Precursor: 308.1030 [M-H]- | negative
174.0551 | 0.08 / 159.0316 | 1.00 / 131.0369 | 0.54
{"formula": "C17H15N3O3", "fragments": "174.0551 C10H8NO2-; 159.0316 C9H5NO2-; 131.0369 C8H5NO-", "smiles": "COc1ccc(-c2cc(CNC(=O)c3ccncc3)no2)cc1", "instrument": "Orbitrap ID-X", "collision_energy": "NCE 60%"}
